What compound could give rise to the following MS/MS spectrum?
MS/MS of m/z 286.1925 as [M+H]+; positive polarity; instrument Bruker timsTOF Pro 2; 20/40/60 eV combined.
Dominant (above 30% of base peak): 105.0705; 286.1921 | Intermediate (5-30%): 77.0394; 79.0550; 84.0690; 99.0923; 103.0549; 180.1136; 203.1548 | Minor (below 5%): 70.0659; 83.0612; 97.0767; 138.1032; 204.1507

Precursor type [M+H]+; M(neutral) = 286.1925 - 1.0073 = 285.1852 Da.
Got 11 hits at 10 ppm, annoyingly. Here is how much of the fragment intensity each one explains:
C14H24FN3O2 -0.1 ppm, 69%
C15H28NO2P -1.9 ppm, 76%
C17H23N3O +3.9 ppm, 78%
C14H27N3OS -7.9 ppm, 69%
C10H20FN9 +9.3 ppm, 74%
Unlike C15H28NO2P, C17H23N3O can explain m/z 99.0923, namely as C5H11N2+.
Most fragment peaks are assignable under C17H23N3O, so it is kept (+3.9 ppm, RDBE 8).
Interpreting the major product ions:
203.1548 C13H19N2+, loss of C4H5NO
180.1136 C9H14N3O+, loss of C8H10
105.0705 C8H9+, loss of C9H15N3O
103.0549 C8H7+, loss of C9H17N3O
99.0923 C5H11N2+, loss of C12H13NO
79.0550 C6H7+, loss of C11H17N3O
77.0394 C6H5+, loss of C11H19N3O; phenyl
Fragment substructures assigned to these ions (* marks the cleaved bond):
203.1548 *CN1CCN(Cc2ccccc2C)CC1
180.1136 *N1CCN(Cc2cc(C)on2)CC1
105.0705 *Cc1ccccc1C
103.0549 *Cc1ccccc1C
Verdict: Cc1cc(CN2CCN(Cc3ccccc3C)CC2)no1 (formula C17H23N3O).
